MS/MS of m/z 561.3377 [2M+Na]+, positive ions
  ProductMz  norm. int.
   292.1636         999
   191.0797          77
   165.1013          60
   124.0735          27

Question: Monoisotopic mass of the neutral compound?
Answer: 269.1739
Question: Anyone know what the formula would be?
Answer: C13H23N3O3
Question: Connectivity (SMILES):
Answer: NC(=O)C1CCCCC1NC(=O)NCC1CCCO1
Question: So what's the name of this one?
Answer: 2-({[(oxolan-2-yl)methyl]carbamoyl}amino)cyclohexane-1-carboxamide
Question: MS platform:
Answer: Bruker timsTOF Pro 2
Question: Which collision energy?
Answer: 60 eV
Question: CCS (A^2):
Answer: 239.1
